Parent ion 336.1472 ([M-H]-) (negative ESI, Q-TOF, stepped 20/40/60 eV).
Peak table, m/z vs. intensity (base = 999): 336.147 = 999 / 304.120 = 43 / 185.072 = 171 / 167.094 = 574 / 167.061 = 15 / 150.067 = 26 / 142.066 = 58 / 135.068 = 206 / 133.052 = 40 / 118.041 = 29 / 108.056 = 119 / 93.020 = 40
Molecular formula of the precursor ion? C18H18N5O2-. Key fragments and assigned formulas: 304.120 C17H14N5O-, 185.072 C11H9N2O-, 167.094 C7H11N4O-, 142.066 C10H8N-, 135.068 C6H7N4-, 133.052 C6H5N4-, 108.056 C5H6N3-, 93.020 C3HN4-. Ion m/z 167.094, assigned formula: C7H11N4O-. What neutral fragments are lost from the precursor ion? CH4O (methanol) to 304.120. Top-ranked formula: C18H19N5O2. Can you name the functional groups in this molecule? amide; methoxy; benzene ring; pyrrolidine. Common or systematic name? 5-[(2S,4R)-4-methoxy-1-(5-phenyl-1H-pyrrole-2-carbonyl)pyrrolidin-2-yl]-1H-1,2,4-triazole. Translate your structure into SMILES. COC1CC(c2ncn[nH]2)N(C(=O)c2ccc(-c3ccccc3)[nH]2)C1.
